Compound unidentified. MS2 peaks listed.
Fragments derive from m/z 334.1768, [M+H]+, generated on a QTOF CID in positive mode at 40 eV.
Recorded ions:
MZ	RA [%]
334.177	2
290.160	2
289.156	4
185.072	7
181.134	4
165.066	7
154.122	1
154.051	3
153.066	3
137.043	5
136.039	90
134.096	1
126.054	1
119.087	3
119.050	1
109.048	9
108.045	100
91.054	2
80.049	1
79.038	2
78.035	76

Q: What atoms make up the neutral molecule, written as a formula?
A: C17H23N3O4
Q: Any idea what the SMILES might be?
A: COc1cccnc1C(=O)N1CCC(C2CCC(C(N)=O)O2)CC1
